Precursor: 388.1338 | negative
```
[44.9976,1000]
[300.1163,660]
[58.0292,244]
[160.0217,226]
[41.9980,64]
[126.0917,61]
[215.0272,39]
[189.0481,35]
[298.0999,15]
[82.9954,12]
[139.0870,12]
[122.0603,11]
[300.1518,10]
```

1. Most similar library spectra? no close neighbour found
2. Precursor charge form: [M+HCOO]-
3. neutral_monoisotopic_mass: 343.1354
4. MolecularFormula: C18H21N3O2S
5. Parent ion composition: C19H22N3O4S-
6. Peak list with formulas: 300.1163 C16H18N3OS-, 58.0292 C2H4NO-, 41.9980 CNO-
7. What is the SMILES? CC(=O)N1CCC(C(=O)NCc2ccnc(-c3cccs3)c2)CC1
8. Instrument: Orbitrap ID-X
9. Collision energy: NCE 60
